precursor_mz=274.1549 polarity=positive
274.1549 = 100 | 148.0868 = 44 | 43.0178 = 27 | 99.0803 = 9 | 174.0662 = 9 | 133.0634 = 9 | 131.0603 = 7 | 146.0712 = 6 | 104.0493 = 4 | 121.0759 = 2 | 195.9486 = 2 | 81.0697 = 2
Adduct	[M+H]+
Neutral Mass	273.1477
Formula	C15H19N3O2
Precursor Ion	C15H20N3O2+
Smiles	Cc1cc(NC(=O)C2OC(C)CC2C)cc2[nH]ncc12
Instrument	Orbitrap ID-X
Collision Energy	merged NCE 20/45/60
